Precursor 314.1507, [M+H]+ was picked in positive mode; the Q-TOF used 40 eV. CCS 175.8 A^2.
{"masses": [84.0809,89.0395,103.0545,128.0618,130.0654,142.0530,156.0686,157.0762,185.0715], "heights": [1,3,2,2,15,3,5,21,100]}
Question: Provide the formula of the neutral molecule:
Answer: C17H19N3O3
Question: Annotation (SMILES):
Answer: Cc1cc(C(=O)N2CCCC2(C)C(=O)O)ccc1-n1cccn1
